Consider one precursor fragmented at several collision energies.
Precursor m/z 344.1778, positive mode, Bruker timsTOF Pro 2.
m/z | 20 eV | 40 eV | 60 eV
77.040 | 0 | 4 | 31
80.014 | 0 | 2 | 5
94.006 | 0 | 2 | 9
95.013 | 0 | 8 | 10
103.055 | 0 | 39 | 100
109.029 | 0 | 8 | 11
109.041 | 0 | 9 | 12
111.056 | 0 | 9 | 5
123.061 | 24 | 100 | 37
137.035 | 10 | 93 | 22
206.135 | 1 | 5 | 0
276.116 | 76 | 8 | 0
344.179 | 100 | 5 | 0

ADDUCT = [M+H]+
FRAGMENTS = 276.116 C14H15FN3O2+; 137.035 C6H5N2O2+; 123.061 C8H8F+
FORMULA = C19H22FN3O2
SMILES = n1c(C(=O)N(CCc2ccc(F)cc2)C2CCCC2)ccc(=O)n1C
